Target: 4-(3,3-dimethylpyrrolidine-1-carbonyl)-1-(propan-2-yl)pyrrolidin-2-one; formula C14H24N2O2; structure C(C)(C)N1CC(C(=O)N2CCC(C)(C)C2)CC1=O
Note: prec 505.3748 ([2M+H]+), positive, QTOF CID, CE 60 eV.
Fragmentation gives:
182.118 100
211.145 39
253.192 15
154.124 12
100.113 6
100.037 3
155.119 3
84.045 3
194.121 2
72.083 2
Ion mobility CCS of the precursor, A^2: 229.5
